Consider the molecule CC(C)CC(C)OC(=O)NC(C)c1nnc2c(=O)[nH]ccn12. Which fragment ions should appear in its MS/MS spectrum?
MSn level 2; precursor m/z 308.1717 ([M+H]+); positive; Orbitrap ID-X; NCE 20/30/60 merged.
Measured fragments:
**> 30 %** 137.0456 [C5H5N4O+] / 224.0778 [C8H10N5O3+] / 308.1717 [C14H22N5O3+]
**5–30 %** 44.0493 [C2H6N+] / 82.0396
**≤ 5 %** 110.0345 / 163.0613 [C7H7N4O+] / 180.0880 [C7H10N5O+]
